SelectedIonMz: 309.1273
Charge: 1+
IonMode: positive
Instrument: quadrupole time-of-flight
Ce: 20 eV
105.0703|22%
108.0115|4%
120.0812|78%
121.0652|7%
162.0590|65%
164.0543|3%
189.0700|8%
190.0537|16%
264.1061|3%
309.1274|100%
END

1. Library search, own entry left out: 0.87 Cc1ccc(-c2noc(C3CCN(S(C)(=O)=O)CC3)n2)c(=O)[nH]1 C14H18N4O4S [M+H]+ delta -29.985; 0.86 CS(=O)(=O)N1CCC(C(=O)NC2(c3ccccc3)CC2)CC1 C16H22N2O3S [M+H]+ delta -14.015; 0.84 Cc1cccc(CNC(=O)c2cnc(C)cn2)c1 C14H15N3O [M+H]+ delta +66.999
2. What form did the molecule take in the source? [M+H-CH3OH]+
3. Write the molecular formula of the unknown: C16H24N2O4S
4. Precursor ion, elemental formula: C15H21N2O3S+
5. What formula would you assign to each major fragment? 190.0537 C7H12NO3S+, 162.0590 C6H12NO2S+, 121.0652 C8H9O+, 120.0812 C8H10N+, 108.0115 C2H6NO2S+, 105.0703 C8H9+
6. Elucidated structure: COCc1ccccc1CNC(=O)C1CCN(S(C)(=O)=O)CC1
